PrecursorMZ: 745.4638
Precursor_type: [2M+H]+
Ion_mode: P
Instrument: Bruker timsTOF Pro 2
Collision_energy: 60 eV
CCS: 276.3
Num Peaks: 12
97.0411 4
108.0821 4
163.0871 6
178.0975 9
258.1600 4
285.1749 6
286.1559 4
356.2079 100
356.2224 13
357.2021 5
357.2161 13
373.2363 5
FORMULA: C19H28N6O2
SMILES: CCc1noc(C2CCC(NCC3CCn4ncc(C(N)=O)c4C3)CC2)n1
